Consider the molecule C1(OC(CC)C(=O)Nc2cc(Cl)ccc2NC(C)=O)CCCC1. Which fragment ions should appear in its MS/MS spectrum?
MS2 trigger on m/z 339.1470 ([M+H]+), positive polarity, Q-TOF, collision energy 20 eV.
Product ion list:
185.0485 999
229.0744 863
143.0377 314
225.0800 171
297.1370 144
127.1125 107
109.1018 100
271.0852 84
167.0383 41
183.0679 34
193.0531 34
211.0649 23
